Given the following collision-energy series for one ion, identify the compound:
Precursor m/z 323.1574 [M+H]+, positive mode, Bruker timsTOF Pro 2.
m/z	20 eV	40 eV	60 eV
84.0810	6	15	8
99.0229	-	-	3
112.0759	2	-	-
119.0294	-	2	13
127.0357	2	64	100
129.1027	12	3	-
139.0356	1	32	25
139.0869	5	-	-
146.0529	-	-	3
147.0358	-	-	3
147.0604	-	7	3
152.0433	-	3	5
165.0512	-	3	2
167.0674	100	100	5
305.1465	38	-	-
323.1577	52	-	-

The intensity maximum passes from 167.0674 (C10H9F2+) at low energy to 127.0357 (C7H5F2+) at high energy.
- Fragmentation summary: 305.1465 C17H19F2N2O+; 167.0674 C10H9F2+; 139.0356 C8H5F2+; 129.1027 C6H13N2O+; 127.0357 C7H5F2+; 119.0294 C8H4F+; 84.0810 C5H10N+
- What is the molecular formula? C17H20F2N2O2
- Top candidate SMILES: O=C1NCCCCC1NC(=O)C1(c2ccc(F)cc2F)CCC1
- Which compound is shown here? 1-(2,4-difluorophenyl)-N-(2-oxoazepan-3-yl)cyclobutane-1-carboxamide
